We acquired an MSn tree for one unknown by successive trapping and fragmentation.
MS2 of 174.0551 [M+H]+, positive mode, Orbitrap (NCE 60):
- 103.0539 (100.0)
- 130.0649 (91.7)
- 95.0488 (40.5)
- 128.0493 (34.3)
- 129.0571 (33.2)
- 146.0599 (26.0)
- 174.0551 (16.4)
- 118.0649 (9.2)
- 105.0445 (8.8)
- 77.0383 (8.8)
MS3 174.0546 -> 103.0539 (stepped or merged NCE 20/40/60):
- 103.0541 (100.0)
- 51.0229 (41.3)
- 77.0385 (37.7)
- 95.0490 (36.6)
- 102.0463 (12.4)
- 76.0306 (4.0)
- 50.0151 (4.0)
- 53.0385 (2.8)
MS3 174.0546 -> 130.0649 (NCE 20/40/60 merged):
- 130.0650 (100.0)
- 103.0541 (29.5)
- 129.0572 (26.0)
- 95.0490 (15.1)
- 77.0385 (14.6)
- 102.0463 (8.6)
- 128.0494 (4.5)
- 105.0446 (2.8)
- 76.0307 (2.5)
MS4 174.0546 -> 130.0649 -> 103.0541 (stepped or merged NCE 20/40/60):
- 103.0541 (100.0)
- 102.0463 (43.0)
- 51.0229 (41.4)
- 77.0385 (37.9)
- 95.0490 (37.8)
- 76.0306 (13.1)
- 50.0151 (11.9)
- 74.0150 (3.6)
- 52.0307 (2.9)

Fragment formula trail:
C10H8NO2+ -(CO2)-> C9H8N+ -(CHN)-> C8H7+
- Which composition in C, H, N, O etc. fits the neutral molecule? C10H7NO2
- Candidate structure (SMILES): O=C(O)c1ccc2cnccc2c1
- Assigned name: Isoquinoline-6-carboxylic acid
